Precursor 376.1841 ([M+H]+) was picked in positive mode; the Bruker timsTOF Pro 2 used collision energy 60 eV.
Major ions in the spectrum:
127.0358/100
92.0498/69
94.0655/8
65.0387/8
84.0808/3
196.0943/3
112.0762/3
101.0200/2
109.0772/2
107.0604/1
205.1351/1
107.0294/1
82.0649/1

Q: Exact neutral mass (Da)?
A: 375.1758
Q: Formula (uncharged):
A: C20H23F2N3O2
Q: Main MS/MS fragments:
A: 127.0358 C7H5F2+, 94.0655 C6H8N+, 92.0498 C6H6N+, 65.0387 C5H5+
Q: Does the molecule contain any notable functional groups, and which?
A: lactam, alcohol, tertiary amine, benzene ring, pyridine, aryl fluoride
Q: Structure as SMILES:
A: O=C1C(N(CCO)Cc2cccnc2)CCCN1Cc1ccc(F)cc1F
Q: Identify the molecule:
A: 1-[(2,4-difluorophenyl)methyl]-3-[(2-hydroxyethyl)[(pyridin-3-yl)methyl]amino]piperidin-2-one
